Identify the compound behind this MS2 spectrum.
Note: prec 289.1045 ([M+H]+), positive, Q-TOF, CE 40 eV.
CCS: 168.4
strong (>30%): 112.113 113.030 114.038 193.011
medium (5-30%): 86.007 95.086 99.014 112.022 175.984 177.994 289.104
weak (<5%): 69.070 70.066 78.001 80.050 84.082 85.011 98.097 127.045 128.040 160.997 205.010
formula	C12H20N2O2S2
smiles	c1(S(=O)(=O)N2CCCCC(C)C2)cnc(CC)s1
